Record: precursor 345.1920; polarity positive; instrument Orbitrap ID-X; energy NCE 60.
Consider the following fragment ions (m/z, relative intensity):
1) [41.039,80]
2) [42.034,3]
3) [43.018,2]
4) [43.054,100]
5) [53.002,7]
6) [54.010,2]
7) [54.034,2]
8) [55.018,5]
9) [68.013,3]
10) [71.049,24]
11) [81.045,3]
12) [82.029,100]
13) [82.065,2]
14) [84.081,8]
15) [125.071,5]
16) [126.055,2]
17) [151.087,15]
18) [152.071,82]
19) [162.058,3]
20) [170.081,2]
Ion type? [M+H]+. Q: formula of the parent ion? C18H25N4O3+. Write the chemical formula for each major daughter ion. 152.071 C8H10NO2+; 151.087 C8H11N2O+; 82.029 C4H4NO+; 43.054 C3H7+; 41.039 C3H5+. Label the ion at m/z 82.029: C4H4NO+. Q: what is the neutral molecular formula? C18H24N4O3. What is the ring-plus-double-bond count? 9. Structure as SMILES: C1CN(C(=O)c2c(C)noc2C(C)C)CCN1c1cc(OC)ccn1.
